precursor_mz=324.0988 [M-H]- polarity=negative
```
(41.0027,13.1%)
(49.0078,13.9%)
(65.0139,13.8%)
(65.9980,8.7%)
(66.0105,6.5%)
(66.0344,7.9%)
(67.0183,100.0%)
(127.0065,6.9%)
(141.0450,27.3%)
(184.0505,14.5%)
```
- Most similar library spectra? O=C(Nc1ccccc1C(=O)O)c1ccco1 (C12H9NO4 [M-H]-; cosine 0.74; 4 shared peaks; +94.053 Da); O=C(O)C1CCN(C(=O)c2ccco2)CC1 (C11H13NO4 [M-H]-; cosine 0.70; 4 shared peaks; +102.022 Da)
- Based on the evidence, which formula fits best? C17H15N3O4
- Peak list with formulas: 67.0183 C4H3O-, 66.0344 C4H4N-, 49.0078 C4H-, 41.0027 C2HO-
- Putative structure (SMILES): CCOC(=O)c1cnn(-c2ccccc2)c1NC(=O)c1ccco1
- Instrument: Orbitrap ID-X
- CE: 60% (normalized)
